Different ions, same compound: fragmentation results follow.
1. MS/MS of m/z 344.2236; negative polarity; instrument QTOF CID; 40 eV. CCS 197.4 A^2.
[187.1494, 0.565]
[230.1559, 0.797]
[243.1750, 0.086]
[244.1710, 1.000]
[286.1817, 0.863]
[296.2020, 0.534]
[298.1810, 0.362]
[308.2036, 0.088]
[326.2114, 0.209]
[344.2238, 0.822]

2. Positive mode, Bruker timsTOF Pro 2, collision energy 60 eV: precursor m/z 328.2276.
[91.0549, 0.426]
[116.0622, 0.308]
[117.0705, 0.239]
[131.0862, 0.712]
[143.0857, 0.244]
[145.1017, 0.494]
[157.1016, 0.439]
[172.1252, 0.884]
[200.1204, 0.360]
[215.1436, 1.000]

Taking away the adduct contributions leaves 345.2309 from 344.2236 as [M-H]-, 345.2309 from 328.2276 as [M+H-H2O]+.
1. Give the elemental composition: C21H31NO3
2. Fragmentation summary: from the [M-H]- precursor, 296.2020 C20H26NO-, 286.1817 C18H24NO2-, 244.1710 C16H22NO-, 230.1559 C15H20NO-, 187.1494 C14H19-
3. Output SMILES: CC1(C)CCC(C)(C)c2cc(C(=O)NCC3(O)CCOCC3)ccc21
